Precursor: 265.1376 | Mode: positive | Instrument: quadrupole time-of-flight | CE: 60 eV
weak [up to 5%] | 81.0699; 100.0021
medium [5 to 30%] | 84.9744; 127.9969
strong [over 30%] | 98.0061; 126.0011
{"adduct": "[M+H]+", "formula": "C14H20N2OS", "smiles": "C1CCCC2(C1)CCN(C(=O)c1csc(C)n1)C2"}
